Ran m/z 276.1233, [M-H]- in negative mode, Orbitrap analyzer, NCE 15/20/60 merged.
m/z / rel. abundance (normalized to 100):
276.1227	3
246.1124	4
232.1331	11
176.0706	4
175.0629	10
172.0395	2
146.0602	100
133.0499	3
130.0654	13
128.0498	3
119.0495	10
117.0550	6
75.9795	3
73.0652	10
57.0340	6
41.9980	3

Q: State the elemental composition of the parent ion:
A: C15H18NO4-
Q: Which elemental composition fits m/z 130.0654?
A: C9H8N-
Q: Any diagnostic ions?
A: 41.9980 = cyanate
Q: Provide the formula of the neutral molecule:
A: C15H19NO4
Q: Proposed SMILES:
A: CC(C)(C)OC(=O)N1CCc2ccccc2C1C(=O)O
